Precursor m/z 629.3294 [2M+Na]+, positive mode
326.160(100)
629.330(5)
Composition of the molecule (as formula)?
C15H21N5O2
For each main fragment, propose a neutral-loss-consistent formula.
326.160 C15H21N5NaO2+
Instrument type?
Bruker timsTOF Pro 2
Which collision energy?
20 eV
Collision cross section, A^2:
256.1
